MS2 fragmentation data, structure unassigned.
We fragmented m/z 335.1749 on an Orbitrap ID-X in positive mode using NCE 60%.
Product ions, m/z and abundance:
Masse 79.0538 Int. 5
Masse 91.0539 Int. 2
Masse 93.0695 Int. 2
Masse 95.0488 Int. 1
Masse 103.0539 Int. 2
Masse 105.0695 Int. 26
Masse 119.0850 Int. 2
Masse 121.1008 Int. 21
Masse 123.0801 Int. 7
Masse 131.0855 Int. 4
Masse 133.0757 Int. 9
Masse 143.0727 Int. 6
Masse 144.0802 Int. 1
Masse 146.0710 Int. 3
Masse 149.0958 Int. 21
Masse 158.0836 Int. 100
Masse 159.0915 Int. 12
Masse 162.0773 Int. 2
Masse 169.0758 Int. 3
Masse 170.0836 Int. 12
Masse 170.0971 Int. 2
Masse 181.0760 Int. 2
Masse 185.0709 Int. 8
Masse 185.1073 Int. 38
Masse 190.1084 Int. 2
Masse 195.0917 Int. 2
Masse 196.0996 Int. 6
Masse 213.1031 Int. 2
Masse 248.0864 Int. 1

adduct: [M+H]+
formula: C21H22N2O2
smiles: Cc1ccc2cccc(NC(=O)C(C)Oc3ccc(C)c(C)c3)c2n1
